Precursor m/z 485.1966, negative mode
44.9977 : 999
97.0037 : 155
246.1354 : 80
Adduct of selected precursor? [M+HCOO]-. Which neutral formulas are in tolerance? C19H26F2N6O4 (+0.1 ppm), C16H31Cl2FN8O (+0.5 ppm), C14H29F5N6O2S (-2.0 ppm), C22H28N6O2S (-2.4 ppm), C30H24N4 (-3.9 ppm); 79 CHNOPSFCl formulas within 5 ppm. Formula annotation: C22H28N6O2S. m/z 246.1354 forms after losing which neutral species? C11H13NO3S. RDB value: 12. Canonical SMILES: CSc1ccc(CNC(=O)Cn2nc3c(N4CC(C)CC(C)C4)nccn3c2=O)cc1. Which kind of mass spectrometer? Orbitrap ID-X. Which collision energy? NCE 60%.
